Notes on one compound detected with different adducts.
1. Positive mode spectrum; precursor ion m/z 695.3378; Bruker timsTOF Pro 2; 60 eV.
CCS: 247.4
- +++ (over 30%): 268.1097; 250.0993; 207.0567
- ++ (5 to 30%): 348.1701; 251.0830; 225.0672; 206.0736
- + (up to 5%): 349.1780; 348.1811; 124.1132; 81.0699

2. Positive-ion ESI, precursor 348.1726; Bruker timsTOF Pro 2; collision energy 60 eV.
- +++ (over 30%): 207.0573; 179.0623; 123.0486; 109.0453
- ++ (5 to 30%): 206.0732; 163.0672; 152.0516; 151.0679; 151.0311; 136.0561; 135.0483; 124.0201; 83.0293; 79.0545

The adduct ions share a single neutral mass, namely 347.1653 from 695.3378 as [2M+H]+, 347.1653 from 348.1726 as [M+H]+.
FORMULA	C18H22FN3O3
FRAGMENTS	from the [M+H]+ precursor, 207.0573 C10H8FN2O2+; 179.0623 C9H8FN2O+; 136.0561 C8H7FN+; 123.0486 C7H6FN+; 109.0453 C7H6F+
SMILES	O=C1NCCN1c1ccc(F)c(C(=O)N2CCOCC23CCCC3)c1
